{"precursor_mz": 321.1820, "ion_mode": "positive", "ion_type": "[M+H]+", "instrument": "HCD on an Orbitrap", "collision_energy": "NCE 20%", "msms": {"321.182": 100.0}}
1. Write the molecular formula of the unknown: C18H20N6
